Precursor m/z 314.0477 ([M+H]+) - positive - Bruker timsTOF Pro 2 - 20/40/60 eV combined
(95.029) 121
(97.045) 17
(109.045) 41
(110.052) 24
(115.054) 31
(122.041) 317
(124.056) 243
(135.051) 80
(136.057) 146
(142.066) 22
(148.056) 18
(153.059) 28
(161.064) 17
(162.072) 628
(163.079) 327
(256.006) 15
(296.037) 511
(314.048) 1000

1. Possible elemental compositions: C11H12ClN5O2S (+1.3 ppm), C11H11F4NO3S (+2.7 ppm), C14H14ClFNO2P (-9.7 ppm); 67 CHNOPSFCl formulas within 10 ppm
2. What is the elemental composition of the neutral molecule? C11H11F4NO3S
3. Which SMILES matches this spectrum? O=S(=O)(c1cc(F)ccc1N1CCC(O)C1)C(F)(F)F
